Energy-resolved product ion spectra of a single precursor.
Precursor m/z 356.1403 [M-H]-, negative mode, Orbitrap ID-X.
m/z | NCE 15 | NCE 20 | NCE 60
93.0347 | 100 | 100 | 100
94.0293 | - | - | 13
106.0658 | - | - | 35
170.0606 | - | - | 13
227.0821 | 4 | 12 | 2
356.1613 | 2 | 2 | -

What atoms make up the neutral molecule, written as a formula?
C22H19N3O2
Report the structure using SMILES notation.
CN(Cc1cc2ccccc2[nH]1)C(=O)c1cnccc1Oc1ccccc1
